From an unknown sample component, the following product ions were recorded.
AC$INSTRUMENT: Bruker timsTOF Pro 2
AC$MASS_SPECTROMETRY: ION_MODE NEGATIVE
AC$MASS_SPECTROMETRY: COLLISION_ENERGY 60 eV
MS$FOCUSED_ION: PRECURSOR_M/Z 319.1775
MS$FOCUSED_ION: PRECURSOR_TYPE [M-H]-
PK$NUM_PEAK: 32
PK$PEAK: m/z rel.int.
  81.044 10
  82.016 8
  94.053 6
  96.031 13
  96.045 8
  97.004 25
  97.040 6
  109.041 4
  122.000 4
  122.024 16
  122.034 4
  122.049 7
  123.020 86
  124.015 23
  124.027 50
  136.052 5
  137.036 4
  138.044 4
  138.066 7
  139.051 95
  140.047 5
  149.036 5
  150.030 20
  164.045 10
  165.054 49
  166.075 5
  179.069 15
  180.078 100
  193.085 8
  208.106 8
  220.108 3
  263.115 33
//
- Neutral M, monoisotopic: 320.1848
- Formula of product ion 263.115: C12H15N4O3-
- Molecular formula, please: C16H24N4O3
- What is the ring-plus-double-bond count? 7
- Structure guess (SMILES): Cn1nc(C(=O)NC2(C)CCC2)c(O)c1C(=O)NC1(C)CCC1
